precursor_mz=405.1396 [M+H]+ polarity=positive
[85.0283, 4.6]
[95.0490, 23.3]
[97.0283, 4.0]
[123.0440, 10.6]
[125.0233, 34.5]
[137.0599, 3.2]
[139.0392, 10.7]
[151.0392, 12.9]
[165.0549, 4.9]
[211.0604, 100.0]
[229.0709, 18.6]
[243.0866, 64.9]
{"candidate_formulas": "C17H24O11 (+1.1 ppm), C16H28ClF3N2S2 (-2.8 ppm), C15H30Cl2N2O4S (+4.9 ppm); 83 CHNOPSFCl formulas within 5 ppm", "formula": "C17H24O11", "fragments": "243.0866 C11H15O6+; 229.0709 C10H13O6+; 211.0604 C10H11O5+; 151.0392 C8H7O3+; 139.0392 C7H7O3+; 125.0233 C6H5O3+; 123.0440 C7H7O2+; 95.0490 C6H7O+", "neutral_losses": "C6H10O5 (an anhydrohexose) to 243.0866", "np_class": "Terpenoids / Monoterpenoids", "smiles": "OCC1OC(OC2OC=C(C(=O)OC)C3(O)C(=O)CC(C)C23)C(O)C(O)C1O", "name": "Hastatoside", "reported_from": "Verbena officinalis, Penstemon secundiflorus and others", "instrument": "Orbitrap ID-X", "collision_energy": "merged NCE 15/20/60"}
